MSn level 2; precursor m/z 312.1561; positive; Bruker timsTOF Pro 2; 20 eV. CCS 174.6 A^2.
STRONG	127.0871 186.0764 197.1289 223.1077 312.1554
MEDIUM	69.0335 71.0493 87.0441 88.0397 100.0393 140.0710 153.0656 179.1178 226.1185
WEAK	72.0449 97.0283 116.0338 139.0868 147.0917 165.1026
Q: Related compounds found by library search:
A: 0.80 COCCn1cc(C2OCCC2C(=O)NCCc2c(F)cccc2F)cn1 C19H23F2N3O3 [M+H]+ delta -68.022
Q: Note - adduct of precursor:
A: [M+H]+
Q: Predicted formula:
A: C14H21N3O5
Q: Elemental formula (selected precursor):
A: C14H22N3O5+
Q: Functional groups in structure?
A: carboxylic acid, amide, methoxy, pyrazole
Q: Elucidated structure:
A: COCCn1cc(C2OCCC2C(=O)NC(C)C(=O)O)cn1
Q: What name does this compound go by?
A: (2R)-2-{[(2S,3S)-2-[1-(2-methoxyethyl)-1H-pyrazol-4-yl]oxolan-3-yl]formamido}propanoic acid
